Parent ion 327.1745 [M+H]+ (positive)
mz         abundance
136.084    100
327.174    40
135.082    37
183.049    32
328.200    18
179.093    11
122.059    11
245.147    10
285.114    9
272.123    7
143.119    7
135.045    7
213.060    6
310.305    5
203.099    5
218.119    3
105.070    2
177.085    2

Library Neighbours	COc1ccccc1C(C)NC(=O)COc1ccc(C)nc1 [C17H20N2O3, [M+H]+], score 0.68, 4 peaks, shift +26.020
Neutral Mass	326.1664
Formula	C16H26N2O3S
Precursor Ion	C16H27N2O3S+
Smiles	CCOc1ccccc1CN(C)S(=O)(=O)N(C)C(C)C1CC1
Instrument	Bruker timsTOF Pro 2
Collision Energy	20 eV
Ccs	259.0
